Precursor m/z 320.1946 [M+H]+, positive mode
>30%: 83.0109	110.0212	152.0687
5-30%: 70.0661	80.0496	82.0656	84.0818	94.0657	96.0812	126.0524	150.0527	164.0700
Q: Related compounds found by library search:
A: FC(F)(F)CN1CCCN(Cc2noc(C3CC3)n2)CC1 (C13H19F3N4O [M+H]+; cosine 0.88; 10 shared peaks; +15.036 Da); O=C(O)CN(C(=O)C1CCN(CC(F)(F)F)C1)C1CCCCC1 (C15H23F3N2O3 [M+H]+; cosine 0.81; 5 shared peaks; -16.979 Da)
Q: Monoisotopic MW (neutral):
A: 319.1871
Q: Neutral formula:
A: C15H24F3N3O
Q: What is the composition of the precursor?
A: C15H25F3N3O+
Q: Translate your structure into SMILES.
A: CC(C)(C)c1cnc(CN2CCCN(CC(F)(F)F)CC2)o1
Q: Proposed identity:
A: 1-[(5-tert-butyl-1,3-oxazol-2-yl)methyl]-4-(2,2,2-trifluoroethyl)-1,4-diazepane
Q: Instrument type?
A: Bruker timsTOF Pro 2
Q: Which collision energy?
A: 60 eV
Q: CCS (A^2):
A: 174.2
